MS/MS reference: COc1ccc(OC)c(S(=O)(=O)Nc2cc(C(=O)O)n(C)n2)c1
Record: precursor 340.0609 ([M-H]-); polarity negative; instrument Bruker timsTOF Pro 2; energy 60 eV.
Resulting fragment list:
77.965 13 NO2S-
79.980 12 H2NO2S-
92.026 29 C4H2N3-
94.029 9 C5H4NO-
121.029 11 C7H5O2-
122.024 100
137.025 11
216.034 8 C8H10NO4S-
Collision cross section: 267.1
